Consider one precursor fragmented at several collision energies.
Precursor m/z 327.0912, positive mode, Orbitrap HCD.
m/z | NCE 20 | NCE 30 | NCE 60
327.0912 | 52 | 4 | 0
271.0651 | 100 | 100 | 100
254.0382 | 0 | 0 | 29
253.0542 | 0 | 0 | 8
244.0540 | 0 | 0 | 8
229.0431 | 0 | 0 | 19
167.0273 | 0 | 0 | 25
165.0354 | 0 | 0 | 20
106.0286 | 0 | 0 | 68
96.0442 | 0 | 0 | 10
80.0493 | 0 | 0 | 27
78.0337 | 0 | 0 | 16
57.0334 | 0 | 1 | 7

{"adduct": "[M+H]+", "formula": "C16H14N4O2S", "name": "N-[2-(propionylamino)-1,3-benzothiazol-6-yl]nicotinamide", "smiles": "CCC(=O)Nc1nc2ccc(NC(=O)c3cccnc3)cc2s1"}
